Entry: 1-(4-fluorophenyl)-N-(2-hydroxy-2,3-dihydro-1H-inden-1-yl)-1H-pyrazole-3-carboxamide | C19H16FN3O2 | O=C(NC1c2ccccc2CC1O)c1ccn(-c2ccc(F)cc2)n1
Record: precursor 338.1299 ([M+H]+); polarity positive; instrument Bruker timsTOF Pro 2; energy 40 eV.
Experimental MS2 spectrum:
```
79.054 → 0.031 <C6H7+>
105.070 → 0.146 <C8H9+>
133.066 → 0.453
189.047 → 1.000 <C10H6FN2O+>
```
